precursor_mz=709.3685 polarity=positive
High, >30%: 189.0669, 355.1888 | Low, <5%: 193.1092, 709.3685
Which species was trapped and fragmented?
[2M+H]+
Empirical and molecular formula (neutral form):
C18H22N6O2
Can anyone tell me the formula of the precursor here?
C36H45N12O4+
RDB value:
11
Structure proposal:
CCn1c(=O)[nH]c2cc(C(=O)N3CCC(c4nncn4C)CC3)ccc21
Identify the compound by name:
1-ethyl-5-[4-(4-methyl-4H-1,2,4-triazol-3-yl)piperidine-1-carbonyl]-2,3-dihydro-1H-1,3-benzodiazol-2-one
Instrument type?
Bruker timsTOF Pro 2
Collision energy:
stepped 20/40/60 eV
CCS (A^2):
252.0
